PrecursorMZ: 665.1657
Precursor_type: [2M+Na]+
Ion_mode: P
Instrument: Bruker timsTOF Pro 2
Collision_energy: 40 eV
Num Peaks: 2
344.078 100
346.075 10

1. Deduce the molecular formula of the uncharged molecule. C15H16ClN3O3
